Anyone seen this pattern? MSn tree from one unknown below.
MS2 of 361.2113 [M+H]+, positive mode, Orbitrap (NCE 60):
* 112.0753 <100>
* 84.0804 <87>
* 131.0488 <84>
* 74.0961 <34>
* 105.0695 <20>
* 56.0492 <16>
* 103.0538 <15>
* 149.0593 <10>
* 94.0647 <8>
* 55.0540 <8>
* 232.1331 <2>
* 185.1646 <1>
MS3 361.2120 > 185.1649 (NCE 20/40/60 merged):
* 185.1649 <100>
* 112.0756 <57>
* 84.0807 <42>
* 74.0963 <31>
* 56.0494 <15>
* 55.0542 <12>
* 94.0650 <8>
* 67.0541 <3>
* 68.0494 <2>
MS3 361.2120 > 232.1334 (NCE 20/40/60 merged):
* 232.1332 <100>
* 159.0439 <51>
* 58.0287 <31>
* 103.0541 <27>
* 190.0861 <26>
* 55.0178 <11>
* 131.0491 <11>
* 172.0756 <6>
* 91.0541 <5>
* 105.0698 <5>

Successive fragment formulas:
C20H29N2O4+ -(C10H8O3)-> C10H21N2O+
C20H29N2O4+ -(C6H11NO2)-> C14H18NO2+
Formula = C20H28N2O4
Smiles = CC(C)N(C)C(=O)C1CCN(C(=O)CCc2ccc(C(=O)O)cc2)CC1
